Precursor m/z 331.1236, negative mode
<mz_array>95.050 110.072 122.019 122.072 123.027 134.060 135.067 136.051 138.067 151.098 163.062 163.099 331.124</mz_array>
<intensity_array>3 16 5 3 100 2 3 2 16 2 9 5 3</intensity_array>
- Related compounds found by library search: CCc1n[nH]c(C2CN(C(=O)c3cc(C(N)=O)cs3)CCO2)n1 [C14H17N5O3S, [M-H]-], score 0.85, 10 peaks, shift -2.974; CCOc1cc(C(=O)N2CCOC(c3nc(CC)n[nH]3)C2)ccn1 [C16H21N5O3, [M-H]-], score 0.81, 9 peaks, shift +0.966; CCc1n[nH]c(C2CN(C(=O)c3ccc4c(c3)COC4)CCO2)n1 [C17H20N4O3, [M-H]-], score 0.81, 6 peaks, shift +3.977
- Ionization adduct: [M-H]-
- Monoisotopic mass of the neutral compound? 332.1307
- Neutral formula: C16H20N4O2S
- Exercise: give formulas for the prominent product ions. 163.099 C8H11N4-; 163.062 C7H7N4O-; 138.067 C6H8N3O-; 123.027 C7H7S-; 122.019 C7H6S-; 110.072 C5H8N3-
- 2D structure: CCc1n[nH]c(C2CN(C(=O)c3sccc3C3CC3)CCO2)n1
- Instrument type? Bruker timsTOF Pro 2
- Energy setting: 40 eV
- CCS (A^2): 177.4
